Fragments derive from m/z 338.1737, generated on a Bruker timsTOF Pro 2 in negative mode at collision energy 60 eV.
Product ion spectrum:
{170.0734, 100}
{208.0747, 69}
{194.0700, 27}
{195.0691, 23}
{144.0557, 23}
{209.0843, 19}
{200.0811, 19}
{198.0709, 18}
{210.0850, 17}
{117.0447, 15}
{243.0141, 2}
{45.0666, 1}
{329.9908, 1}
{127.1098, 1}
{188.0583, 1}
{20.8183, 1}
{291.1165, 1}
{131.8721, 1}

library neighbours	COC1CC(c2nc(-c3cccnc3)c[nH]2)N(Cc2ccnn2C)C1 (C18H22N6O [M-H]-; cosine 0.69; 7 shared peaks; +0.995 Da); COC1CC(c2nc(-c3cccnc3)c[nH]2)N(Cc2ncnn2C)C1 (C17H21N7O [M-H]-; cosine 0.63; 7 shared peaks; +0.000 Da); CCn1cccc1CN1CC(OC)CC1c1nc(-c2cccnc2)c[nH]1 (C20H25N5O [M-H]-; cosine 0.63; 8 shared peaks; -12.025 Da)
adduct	[M-H]-
formula	C17H21N7O
precursor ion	C17H20N7O-
smiles	COC1CC(c2nc(-c3cccnc3)c[nH]2)N(Cc2cnnn2C)C1
name	3-{2-[(2S,4R)-4-methoxy-1-[(1-methyl-1H-1,2,3-triazol-5-yl)methyl]pyrrolidin-2-yl]-1H-imidazol-4-yl}pyridine
